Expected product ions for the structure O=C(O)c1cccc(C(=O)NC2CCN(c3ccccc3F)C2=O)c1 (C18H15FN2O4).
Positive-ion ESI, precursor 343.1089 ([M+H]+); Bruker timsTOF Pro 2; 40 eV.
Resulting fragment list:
- dominant (30-100%): 121.0285; 149.0237
- intermediate (5-30%): 122.0403; 150.0721; 178.0668
- minor (0-5%): 124.0563; 130.0661; 148.0401
